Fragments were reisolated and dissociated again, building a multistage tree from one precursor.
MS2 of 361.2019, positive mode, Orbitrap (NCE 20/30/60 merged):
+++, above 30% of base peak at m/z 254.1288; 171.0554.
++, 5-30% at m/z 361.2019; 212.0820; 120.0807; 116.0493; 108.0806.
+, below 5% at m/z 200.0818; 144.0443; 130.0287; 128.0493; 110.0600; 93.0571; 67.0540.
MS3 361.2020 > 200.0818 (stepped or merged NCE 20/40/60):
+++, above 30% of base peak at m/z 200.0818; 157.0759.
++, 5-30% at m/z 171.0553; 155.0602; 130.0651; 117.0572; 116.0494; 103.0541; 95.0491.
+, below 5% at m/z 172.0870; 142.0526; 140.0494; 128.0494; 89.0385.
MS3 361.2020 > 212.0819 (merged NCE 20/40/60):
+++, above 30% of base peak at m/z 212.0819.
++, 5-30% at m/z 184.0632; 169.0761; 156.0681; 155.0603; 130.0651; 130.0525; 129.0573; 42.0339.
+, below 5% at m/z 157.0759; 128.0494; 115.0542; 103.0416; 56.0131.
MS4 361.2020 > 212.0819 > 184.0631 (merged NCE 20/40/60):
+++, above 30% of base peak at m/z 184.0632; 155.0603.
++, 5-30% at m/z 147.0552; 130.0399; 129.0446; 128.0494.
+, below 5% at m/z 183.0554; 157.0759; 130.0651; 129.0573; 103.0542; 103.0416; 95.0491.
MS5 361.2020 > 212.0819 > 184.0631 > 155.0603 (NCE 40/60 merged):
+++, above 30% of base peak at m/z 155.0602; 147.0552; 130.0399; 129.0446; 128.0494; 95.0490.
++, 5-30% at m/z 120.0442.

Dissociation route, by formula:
C22H25N4O+ -(C11H15N)-> C11H10N3O+
C22H25N4O+ -(C10H15N)-> C12H10N3O+ -(CH2N)-> C11H8N2O+ -(CHO)-> C10H7N2+
Precursor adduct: [M+H]+. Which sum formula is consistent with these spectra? C22H24N4O. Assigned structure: CN(c1ccccc1)C1CCN(C(=O)c2ccnn2-c2ccccc2)CC1.
